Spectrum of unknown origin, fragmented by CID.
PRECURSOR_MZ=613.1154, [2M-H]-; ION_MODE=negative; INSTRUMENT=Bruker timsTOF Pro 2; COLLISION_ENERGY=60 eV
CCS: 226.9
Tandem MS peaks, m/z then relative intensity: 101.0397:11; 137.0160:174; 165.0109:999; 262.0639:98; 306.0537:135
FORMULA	C15H14ClNO4
SMILES	Cc1c(C(=O)N2CCC(C(=O)O)C2)oc2ccc(Cl)cc12
